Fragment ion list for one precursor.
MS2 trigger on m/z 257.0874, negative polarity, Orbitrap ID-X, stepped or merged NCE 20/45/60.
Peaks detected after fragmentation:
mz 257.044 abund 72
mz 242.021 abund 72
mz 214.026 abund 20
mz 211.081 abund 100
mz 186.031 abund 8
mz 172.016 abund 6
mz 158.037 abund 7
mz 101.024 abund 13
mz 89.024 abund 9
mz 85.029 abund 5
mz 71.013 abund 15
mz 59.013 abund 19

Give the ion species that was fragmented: [M+HCOO]-. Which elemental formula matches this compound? C7H16O7. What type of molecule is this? Organic oxygen compounds / Organooxygen compounds. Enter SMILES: OCC(O)C(O)C(O)C(O)C(O)CO. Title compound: Perseitol. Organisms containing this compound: Scurrula fusca.
